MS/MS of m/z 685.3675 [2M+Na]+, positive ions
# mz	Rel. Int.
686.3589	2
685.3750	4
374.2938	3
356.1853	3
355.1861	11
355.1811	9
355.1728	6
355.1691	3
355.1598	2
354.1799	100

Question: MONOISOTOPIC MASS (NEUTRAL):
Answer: 331.1896
Question: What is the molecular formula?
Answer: C18H25N3O3
Question: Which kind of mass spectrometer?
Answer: Bruker timsTOF Pro 2
Question: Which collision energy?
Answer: 20 eV
Question: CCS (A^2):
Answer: 246.8
